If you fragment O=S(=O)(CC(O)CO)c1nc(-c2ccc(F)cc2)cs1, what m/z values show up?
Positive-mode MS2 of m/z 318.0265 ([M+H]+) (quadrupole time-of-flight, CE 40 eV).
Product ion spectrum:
intense, 30-100%: 178.0127 225.9796 | moderate, 5-30%: 134.0408 152.0100 153.0176 180.0284 192.9998 197.9851
CCS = 166.6
